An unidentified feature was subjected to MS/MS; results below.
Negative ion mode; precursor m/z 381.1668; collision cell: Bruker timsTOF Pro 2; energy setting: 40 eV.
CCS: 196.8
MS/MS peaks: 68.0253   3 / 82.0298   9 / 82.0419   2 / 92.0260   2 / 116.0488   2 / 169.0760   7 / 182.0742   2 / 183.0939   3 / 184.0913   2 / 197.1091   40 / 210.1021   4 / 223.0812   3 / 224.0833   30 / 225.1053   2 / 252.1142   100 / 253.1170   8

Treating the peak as [M+HCOO]- leaves a neutral of 381.1668 - 44.9982 = 336.1686 Da.
Got 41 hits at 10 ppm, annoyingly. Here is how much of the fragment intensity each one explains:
C10H24N8O3S -1.8 ppm, 96%
C18H20N6O -3.8 ppm, 100%
C18H25FN2OS +4.3 ppm, 100%
C21H24N2S +7.7 ppm, 98%
C11H22F2N8S +8.9 ppm, 99%
Rather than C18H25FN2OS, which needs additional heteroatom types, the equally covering C18H20N6O is selected (-3.8 ppm, RDBE 12).
Annotated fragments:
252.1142 C15H14N3O-, loss of C4H7N3O2
224.0833 C13H10N3O-, loss of C6H11N3O2
197.1091 C13H13N2-, loss of C6H8N4O3
169.0760 C11H9N2-, loss of C8H12N4O3
82.0298 C4H4NO-, loss of C15H17N5O2
Here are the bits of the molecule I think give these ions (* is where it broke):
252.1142 *C1(O)CCN(c2ccnc(Cc3ccccc3)n2)C1
169.0760 *c1ccnc(Cc2ccccc2)n1
82.0298 *N1CCC(*)(O)C1
Pretty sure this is c1cnc(Cc2ccccc2)nc1N1CCC(O)(Cn2ccnn2)C1 - formula checks out as C18H20N6O.
